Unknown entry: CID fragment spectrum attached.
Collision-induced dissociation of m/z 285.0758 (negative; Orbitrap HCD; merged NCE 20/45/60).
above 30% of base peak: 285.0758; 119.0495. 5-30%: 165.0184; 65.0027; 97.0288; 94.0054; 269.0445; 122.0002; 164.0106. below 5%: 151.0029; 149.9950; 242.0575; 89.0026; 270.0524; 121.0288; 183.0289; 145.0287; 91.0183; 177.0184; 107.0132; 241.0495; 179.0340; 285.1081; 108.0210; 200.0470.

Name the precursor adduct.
[M-H]-
Neutral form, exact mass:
286.0841
Assigned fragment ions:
269.0445 C15H9O5-; 165.0184 C8H5O4-; 119.0495 C8H7O-; 97.0288 C5H5O2-; 94.0054 C5H2O2-
Identify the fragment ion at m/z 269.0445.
C15H9O5-
Formula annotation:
C16H14O5
What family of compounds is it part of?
Linear 1,3-diarylpropanoids
Name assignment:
Helichrysetin
Can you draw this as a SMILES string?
COc1cc(O)cc(O)c1C(=O)C=Cc1ccc(O)cc1
